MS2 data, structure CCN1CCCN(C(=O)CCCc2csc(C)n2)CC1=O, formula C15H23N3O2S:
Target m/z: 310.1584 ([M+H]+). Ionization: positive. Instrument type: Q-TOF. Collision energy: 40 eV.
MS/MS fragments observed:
**MAJOR (above 30% of base peak)** 140.0531 168.0480
**MODERATE (5-30%)** 112.0218
**MINOR (below 5%)** 99.0268
